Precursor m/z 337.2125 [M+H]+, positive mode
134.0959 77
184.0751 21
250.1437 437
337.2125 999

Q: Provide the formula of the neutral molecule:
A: C18H28N2O4
Q: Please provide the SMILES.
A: CCOc1cc(OCC)cc(C(=O)NCCCN2CCOCC2)c1
Q: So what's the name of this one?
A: 3,5-diethoxy-N-(3-morpholin-4-ylpropyl)benzamide
Q: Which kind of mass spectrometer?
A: Orbitrap ID-X
Q: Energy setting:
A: 20% (normalized)
